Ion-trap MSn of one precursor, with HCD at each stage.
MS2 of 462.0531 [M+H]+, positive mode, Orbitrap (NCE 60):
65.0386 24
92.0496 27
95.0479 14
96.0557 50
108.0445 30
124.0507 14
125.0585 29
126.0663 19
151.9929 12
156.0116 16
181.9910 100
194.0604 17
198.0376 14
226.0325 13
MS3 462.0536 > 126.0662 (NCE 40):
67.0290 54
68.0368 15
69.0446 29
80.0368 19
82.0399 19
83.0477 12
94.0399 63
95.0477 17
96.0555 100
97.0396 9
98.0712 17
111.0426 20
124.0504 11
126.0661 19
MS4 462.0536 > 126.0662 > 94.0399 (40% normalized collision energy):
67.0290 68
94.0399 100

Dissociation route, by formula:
C18H16N5O6S2+ -(C13H8N2O5S2)-> C5H8N3O+ -(CH4O)-> C4H4N3+
Formula: C18H15N5O6S2
Class: Benzene and substituted derivatives / Benzenesulfonamides
Smiles: COc1nccnc1NS(=O)(=O)c1ccc(NC(=O)C=Cc2ccc([N+](=O)[O-])s2)cc1
Name: Necrosulfonamide
